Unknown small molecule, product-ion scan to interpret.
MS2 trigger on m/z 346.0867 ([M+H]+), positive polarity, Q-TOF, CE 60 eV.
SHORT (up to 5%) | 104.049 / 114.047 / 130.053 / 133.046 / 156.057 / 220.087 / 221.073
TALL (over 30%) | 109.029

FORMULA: C16H15N3O4S
SMILES: Cc1occc1C(=O)Nc1cnn(-c2ccccc2S(C)(=O)=O)c1
